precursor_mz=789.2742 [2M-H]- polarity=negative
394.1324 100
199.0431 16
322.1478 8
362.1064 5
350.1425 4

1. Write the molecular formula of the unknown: C19H25NO6S
2. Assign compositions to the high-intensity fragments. 394.1324 C19H24NO6S-, 322.1478 C17H24NO3S-, 199.0431 C9H11O3S-
3. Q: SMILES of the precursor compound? COCCS(=O)(=O)c1ccc(C(=O)N2C(C(=O)O)CC3CCCCC32)cc1
4. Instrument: Bruker timsTOF Pro 2
5. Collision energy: stepped 20/40/60 eV
6. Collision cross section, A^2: 264.0
